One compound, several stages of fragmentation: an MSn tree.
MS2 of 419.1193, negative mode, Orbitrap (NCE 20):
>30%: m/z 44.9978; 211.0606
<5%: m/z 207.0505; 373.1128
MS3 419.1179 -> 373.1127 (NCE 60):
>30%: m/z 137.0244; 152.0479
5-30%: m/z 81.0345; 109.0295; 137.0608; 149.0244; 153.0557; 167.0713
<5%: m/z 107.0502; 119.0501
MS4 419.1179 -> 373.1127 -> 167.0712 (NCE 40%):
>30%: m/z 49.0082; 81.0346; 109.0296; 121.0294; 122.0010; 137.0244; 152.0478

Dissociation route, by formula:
C17H23O12- -(CH2O2)-> C16H21O10- -(C7H10O7)-> C9H11O3-
Adduct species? [M+HCOO]-. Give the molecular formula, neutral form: C16H22O10. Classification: Tannins / Hydrolyzable tannins. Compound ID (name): C16H22O10. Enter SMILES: COc1cc(C(=O)OC2OC(CO)C(O)C(O)C2O)cc(OC)c1OC.
